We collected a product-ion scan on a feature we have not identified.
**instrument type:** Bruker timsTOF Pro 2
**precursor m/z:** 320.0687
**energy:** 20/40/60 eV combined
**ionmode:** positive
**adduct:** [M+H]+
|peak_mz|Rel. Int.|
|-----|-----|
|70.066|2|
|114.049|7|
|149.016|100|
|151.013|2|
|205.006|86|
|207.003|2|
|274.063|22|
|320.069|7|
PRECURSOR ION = C16H15ClNO4+
DIAGNOSTIC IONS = 70.066 = pyrrolinium (proline/pyrrolidine immonium)
FORMULA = C16H14ClNO4
RDBE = 10
GROUPS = carboxylic acid; amide; benzene ring; pyrrolidine; furan; aryl chloride
SMILES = O=C(O)C1CCCN1C(=O)c1ccc(-c2ccccc2Cl)o1
NAME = 1-[5-(2-chlorophenyl)furan-2-carbonyl]pyrrolidine-2-carboxylic acid
